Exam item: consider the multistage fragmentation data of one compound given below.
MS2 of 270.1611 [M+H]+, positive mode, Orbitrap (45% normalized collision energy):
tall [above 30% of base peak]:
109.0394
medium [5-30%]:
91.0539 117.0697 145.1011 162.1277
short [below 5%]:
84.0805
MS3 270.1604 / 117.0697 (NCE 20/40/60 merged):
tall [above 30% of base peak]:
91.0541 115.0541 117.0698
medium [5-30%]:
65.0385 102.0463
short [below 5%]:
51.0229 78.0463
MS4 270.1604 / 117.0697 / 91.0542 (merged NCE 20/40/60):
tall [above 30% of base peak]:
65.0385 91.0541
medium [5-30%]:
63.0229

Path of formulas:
C16H20N3O+, minus C7H11N3O gives C9H9+, minus C2H2 gives C7H7+
Determine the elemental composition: C16H19N3O. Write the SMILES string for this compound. Cc1[nH]ncc1C(=O)N1CCC(c2ccccc2)CC1.
